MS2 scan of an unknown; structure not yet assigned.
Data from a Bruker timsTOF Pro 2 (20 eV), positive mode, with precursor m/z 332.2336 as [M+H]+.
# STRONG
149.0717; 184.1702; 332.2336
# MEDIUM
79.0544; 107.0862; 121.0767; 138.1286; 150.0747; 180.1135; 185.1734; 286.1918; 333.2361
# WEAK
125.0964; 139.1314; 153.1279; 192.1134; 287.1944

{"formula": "C19H29N3O2", "smiles": "CCOC1CC(N(C)C(=O)C2CC2c2cnn(C)c2)C12CCCC2"}
